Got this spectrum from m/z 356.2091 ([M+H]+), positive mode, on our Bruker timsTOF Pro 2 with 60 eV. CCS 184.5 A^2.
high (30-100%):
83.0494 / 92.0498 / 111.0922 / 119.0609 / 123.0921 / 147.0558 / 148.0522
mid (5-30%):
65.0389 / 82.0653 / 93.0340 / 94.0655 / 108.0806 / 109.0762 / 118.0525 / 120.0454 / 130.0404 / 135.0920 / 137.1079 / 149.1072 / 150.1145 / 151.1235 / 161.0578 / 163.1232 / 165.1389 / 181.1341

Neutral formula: C19H25N5O2. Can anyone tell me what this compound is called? 4-cyclopropyl-N-{[(2S,3R)-2-(1,3,5-trimethyl-1H-pyrazol-4-yl)oxolan-3-yl]methyl}pyrimidine-5-carboxamide. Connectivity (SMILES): Cc1nn(C)c(C)c1C1OCCC1CNC(=O)c1cncnc1C1CC1.
